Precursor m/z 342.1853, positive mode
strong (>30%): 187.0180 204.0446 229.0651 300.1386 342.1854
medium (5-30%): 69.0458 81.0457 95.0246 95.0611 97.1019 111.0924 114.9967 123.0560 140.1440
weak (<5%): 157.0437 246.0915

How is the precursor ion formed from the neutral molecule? [M+H]+
Formulas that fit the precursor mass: C16H27N3O3S (+2.1 ppm), C15H29ClFNO4 (+3.3 ppm), C17H20FN7 (+4.7 ppm), C16H24FN3O4 (+8.6 ppm), C15H26F3NO4 (-9.9 ppm); 41 CHNOPSFCl formulas within 10 ppm
State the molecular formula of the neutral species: C16H27N3O3S
Which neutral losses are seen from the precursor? C3H6 (propene) to 300.1386
Identified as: N-(2-methylcyclohexyl)-2-{[1-(propan-2-yl)-1H-imidazol-2-yl]sulfonyl}propanamide
Structure, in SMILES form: CC1CCCCC1NC(=O)C(C)S(=O)(=O)c1nccn1C(C)C
MS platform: Bruker timsTOF Pro 2
Which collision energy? 20/40/60 eV combined
CCS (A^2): 182.0
